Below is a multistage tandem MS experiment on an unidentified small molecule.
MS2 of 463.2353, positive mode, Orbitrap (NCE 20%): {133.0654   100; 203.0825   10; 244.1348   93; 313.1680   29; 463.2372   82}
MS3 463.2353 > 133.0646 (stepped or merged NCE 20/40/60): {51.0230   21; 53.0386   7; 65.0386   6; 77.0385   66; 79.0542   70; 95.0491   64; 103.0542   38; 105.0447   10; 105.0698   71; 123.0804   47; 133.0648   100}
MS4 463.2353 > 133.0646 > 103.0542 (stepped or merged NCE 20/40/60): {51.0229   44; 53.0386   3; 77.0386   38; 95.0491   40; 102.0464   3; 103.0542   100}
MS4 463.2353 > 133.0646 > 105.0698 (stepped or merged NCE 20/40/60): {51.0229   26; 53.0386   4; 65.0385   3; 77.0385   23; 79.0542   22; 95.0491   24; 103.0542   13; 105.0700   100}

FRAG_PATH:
C26H31N4O4+ -(C17H22N4O3)-> C9H9O+ -(CH2O)-> C8H7+
C26H31N4O4+ -(C17H22N4O3)-> C9H9O+ -(CO)-> C8H9+
Question: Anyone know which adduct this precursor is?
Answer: [M+H]+
Question: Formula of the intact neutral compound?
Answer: C26H30N4O4
Question: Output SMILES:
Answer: Cc1cc(C)cc(C(=O)N2CCCC(C(=O)NCc3cccc(C4(C)NC(=O)NC4=O)c3)C2)c1
